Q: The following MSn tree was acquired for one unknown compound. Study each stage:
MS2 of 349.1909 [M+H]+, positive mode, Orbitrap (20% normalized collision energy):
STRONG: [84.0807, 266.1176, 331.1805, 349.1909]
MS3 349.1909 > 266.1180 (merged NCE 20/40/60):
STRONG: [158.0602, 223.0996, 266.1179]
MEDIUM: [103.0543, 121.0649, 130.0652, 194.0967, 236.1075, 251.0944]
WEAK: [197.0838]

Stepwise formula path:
C22H25N2O2+ -(C5H9N)-> C17H16NO2+
FORMULA: C22H24N2O2
SMILES: COc1ccc(-c2cc(C(O)C3CCCCN3)c3ccccc3n2)cc1
